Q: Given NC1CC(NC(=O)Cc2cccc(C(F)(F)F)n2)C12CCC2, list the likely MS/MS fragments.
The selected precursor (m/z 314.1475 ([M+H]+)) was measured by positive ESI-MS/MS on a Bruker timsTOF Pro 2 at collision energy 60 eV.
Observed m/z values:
77.039|180
82.066|97 [C5H8N+]
91.055|155
93.070|59
110.041|284
110.097|52 [C7H12N+]
113.021|122
120.025|71
133.027|157
140.031|411
160.038|999 [C7H5F3N+]
178.049|61
Collision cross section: 170.2
